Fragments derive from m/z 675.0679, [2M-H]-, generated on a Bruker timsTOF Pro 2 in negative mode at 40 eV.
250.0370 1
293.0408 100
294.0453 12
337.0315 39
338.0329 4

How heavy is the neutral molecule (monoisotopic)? 338.0373. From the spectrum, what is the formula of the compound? C14H11FN2O5S.
